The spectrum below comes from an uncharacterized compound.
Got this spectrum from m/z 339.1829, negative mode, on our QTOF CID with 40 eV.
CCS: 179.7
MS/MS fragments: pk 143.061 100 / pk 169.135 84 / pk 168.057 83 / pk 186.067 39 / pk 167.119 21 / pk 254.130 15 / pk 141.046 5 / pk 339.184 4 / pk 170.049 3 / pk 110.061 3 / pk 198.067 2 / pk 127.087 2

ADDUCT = [M-H]-
NEUTRAL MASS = 340.1899
PRECURSOR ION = C19H23N4O2-
FRAGMENTS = 186.067 C10H8N3O-; 169.135 C9H17N2O-; 168.057 C10H6N3-; 167.119 C9H15N2O-; 143.061 C9H7N2-
FORMULA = C19H24N4O2
RDBE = 10
GROUPS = amide; benzene ring; piperidine; imidazole
SMILES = CCCNC(=O)C1CCN(C(=O)c2ccccc2-c2ncc[nH]2)CC1
